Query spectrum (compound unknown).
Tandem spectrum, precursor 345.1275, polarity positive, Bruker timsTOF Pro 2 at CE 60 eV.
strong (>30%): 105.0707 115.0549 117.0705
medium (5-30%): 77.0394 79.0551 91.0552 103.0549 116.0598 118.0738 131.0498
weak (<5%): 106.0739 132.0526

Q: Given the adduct [M+H]+, what is the neutral mass? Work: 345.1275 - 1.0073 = 344.1202 Da.
Accurate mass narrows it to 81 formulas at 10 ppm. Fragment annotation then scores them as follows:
C13H15F3N6O2 -1.8 ppm, 100%
C12H19F3N2O6 +2.0 ppm, 100%
C18H20N2O3S +2.2 ppm, 100%
C10H16N8O6 +2.7 ppm, 100%
Tied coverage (C18H20N2O3S / C10H16N8O6). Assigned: C18H20N2O3S | +2.2 ppm | RDBE 10
Interpreting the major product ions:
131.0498 C9H7O+, loss of C9H14N2O2S
117.0705 C9H9+, loss of C9H12N2O3S
115.0549 C9H7+, loss of C9H14N2O3S
105.0707 C8H9+, loss of C10H12N2O3S
103.0549 C8H7+, loss of C10H14N2O3S
91.0552 C7H7+, loss of C11H14N2O3S; benzyl/tropylium
79.0551 C6H7+, loss of C12H14N2O3S
77.0394 C6H5+, loss of C12H16N2O3S; phenyl
The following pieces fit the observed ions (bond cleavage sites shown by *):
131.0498 *Cc1ccc(CC(*)=O)cc1
105.0707 *Cc1ccc(C*)cc1
103.0549 *Cc1ccc(C*)cc1
Solution: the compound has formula C18H20N2O3S and SMILES NCc1ccc(CC(=O)NC2CS(=O)(=O)Cc3ccccc32)cc1.
